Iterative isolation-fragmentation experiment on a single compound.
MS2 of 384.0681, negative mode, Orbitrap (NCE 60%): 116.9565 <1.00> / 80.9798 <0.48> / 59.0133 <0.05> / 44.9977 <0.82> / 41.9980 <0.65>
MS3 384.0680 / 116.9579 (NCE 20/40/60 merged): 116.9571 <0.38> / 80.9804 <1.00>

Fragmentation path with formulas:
C17H19ClNO5S-, minus C13H17NO5 gives C4H2ClS-
Adduct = [M+HCOO]-
Formula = C16H18ClNO3S
Smiles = Cc1ccc(C(CNC(=O)c2ccc(Cl)s2)OCCO)cc1
